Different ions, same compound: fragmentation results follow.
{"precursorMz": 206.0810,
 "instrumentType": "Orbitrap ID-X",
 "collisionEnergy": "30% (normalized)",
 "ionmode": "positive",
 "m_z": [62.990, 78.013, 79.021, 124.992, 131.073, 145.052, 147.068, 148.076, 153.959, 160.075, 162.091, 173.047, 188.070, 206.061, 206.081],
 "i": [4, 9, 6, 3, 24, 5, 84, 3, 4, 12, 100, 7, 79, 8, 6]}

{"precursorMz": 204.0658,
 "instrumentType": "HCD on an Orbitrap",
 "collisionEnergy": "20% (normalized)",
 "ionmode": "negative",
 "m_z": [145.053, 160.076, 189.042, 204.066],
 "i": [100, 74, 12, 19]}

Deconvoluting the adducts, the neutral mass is 205.0737 from 206.0810 as [M+H]+; 205.0731 from 204.0658 as [M-H]-.
Empirical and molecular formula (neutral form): C11H11NO3
MS2 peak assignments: from the [M-H]- precursor, 189.042 C10H7NO3-, 160.076 C10H10NO-, 145.053 C9H7NO-
Which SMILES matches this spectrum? COc1ccc2[nH]c(C)c(C(=O)O)c2c1
